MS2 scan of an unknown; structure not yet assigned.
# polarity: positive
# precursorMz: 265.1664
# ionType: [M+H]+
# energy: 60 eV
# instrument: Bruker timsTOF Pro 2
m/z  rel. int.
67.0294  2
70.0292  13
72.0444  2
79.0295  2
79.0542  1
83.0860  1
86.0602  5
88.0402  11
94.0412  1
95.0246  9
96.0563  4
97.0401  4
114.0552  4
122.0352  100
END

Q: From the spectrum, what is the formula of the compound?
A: C13H20N4O2
Q: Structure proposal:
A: CC(C)CC1COCCN1C(=O)Nc1ccnnc1
